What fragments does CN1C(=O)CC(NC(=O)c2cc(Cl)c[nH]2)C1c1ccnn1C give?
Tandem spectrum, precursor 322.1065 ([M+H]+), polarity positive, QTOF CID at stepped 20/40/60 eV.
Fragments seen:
[195.125 [1000] [C9H15N4O+] 127.990 [390] [C5H3ClNO+] 178.098 [390] [C9H12N3O+] 164.082 [272] [C8H10N3O+] 138.103 [252] [C7H12N3+] 322.107 [199] [C14H17ClN5O2+] 113.071 [161] [C5H9N2O+] 95.061 [153] [C5H7N2+] 240.054 [137] [C10H11ClN3O2+] 96.045 [123] [C5H6NO+] 99.995 [108] [C4H3ClN+] 136.087 [102] [C7H10N3+] 121.076 [95] [C7H9N2+] 83.061 [95] [C4H7N2+] 119.061 [74] [C7H7N2+] 150.103 [68] [C8H12N3+] 291.066 [51] [C13H12ClN4O2+] 249.055 [50] [C11H10ClN4O+]]
Collision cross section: 181.5
